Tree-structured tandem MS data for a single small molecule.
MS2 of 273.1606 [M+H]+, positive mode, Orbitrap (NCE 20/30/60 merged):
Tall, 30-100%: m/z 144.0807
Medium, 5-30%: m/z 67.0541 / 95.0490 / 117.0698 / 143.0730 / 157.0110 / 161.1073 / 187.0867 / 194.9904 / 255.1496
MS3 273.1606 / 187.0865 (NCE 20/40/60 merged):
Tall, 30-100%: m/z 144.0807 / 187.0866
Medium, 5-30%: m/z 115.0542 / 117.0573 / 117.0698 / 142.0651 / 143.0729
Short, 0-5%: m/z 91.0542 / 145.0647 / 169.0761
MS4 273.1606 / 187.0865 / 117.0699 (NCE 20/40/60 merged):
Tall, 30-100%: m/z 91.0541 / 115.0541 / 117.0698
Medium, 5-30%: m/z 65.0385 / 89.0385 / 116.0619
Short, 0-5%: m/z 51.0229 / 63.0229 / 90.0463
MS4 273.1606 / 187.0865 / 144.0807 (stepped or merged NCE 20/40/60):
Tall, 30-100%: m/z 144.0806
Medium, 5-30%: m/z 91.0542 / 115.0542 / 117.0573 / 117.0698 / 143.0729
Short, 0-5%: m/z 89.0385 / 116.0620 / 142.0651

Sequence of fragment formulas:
C16H21N2O2+, minus C5H10O gives C11H11N2O+, minus CHNO gives C10H10N+
Chemical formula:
C16H20N2O2
SMILES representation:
O=C(NCCc1ccc2[nH]ccc2c1)C1(O)CCCC1
